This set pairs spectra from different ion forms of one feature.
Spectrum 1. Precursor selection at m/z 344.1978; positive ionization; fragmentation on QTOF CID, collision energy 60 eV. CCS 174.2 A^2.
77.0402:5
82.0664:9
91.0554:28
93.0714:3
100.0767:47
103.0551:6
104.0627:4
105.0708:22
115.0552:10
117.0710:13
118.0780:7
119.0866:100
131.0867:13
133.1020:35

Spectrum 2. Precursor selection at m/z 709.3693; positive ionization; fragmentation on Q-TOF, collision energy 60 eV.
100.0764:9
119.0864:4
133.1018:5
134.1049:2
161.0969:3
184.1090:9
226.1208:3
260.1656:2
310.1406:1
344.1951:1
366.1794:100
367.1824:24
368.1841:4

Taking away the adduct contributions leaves 343.1905 from 344.1978 as [M+H]+; 343.1900 from 709.3693 as [2M+Na]+.
Formula: C19H25N3O3
Fragments: from the [M+H]+ precursor, 133.1020 C10H13+, 119.0866 C9H11+, 105.0708 C8H9+, 100.0767 C5H10NO+, 91.0554 C7H7+
Smiles: C(CC(=O)N1CCOC(C)C1c1nc(C)no1)c1cc(C)cc(C)c1
